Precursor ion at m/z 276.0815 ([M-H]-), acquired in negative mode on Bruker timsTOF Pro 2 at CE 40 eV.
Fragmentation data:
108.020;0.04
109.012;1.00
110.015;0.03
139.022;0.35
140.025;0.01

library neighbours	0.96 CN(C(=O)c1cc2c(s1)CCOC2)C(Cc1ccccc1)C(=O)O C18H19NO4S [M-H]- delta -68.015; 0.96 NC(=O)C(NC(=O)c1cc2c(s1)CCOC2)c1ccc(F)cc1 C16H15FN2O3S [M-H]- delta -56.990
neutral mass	277.0885
formula	C13H15N3O2S
fragments	139.022 C7H7OS-; 109.012 C6H5S-; 108.020 C4H2N3O-
smiles	CCn1cc(NC(=O)c2cc3c(s2)CCOC3)cn1
